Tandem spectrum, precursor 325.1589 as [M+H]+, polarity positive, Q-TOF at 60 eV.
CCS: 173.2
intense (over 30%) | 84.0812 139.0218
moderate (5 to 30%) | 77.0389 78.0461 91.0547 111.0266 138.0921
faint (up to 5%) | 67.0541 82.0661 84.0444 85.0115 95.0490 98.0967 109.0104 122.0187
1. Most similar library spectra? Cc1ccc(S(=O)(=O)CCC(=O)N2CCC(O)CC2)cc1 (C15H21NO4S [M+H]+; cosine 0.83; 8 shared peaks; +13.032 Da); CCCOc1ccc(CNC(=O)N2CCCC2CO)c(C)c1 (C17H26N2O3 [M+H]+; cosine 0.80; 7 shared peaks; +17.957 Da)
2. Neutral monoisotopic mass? 324.1508
3. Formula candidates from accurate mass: C16H22ClFN4 (-0.2 ppm), C9H24N8OS2 (+0.5 ppm), C13H25FN2O4S (-0.9 ppm), C16H24N2O3S (+2.7 ppm), C12H23F2N4O2P (-3.2 ppm); 39 CHNOPSFCl formulas within 10 ppm
4. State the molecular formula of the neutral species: C16H24N2O3S
5. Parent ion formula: C16H25N2O3S+
6. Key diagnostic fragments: 84.0812 = tetrahydropyridinium (piperidine type), 77.0389 = phenyl
7. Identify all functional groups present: amide, sulfone, secondary amine, benzene ring, piperidine
8. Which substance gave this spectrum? 1-[3-(methylamino)piperidin-1-yl]-3-(4-methylbenzenesulfonyl)propan-1-one
9. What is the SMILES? C1CCC(NC)CN1C(=O)CCS(=O)(=O)c1ccc(C)cc1
